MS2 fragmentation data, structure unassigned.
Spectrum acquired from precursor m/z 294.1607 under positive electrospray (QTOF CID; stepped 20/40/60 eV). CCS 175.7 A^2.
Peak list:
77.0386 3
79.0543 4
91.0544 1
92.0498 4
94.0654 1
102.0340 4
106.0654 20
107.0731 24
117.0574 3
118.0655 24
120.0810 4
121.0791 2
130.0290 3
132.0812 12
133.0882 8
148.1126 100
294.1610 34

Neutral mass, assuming [M+H]+: 294.1607 - 1.0073 = 293.1534 Da.
Accurate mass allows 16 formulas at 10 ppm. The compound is C18H19N3O (+2.1 ppm, 11 rings plus double bonds).
Fragment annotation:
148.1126 C10H14N+, loss of C8H6N2O
133.0882 C9H11N+, loss of C9H9N2O
132.0812 C9H10N+, loss of C9H10N2O
107.0731 C7H9N+, loss of C11H11N2O
106.0654 C7H8N+, loss of C11H12N2O
102.0340 C7H4N+, loss of C11H16N2O
92.0498 C6H6N+, loss of C12H14N2O
79.0543 C6H7+, loss of C12H13N3O
77.0386 C6H5+, loss of C12H15N3O; phenyl
Portions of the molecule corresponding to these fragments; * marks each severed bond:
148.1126 *C(c1ncccc1C)C(C)C
107.0731 *C(*)c1ncccc1C
106.0654 *C(*)c1ncccc1C
102.0340 *c1cccc(C#N)c1
Formula C18H19N3O - structure Cc1cccnc1C(NC(=O)c1cccc(C#N)c1)C(C)C.
